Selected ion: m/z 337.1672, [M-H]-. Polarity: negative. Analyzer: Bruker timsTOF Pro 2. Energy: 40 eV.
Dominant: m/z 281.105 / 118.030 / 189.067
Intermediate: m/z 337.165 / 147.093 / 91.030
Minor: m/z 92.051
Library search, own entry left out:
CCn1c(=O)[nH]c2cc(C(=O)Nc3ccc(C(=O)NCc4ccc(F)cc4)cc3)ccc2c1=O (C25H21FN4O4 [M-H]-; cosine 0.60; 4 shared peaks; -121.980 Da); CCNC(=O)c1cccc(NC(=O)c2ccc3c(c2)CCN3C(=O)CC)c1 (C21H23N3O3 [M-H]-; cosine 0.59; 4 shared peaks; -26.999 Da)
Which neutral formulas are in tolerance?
C19H22N4O2 (+0.6 ppm), C9H20F2N10O2 (+1.8 ppm), C16H23FN4O3 (-2.8 ppm), C16H26N4O2S (-9.4 ppm); 37 CHNOPSFCl formulas within 10 ppm
Q: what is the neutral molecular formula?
C19H22N4O2
Structural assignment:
CCNC(=O)c1ccc(NC(=O)c2ccc(NCC3CC3)nc2)cc1
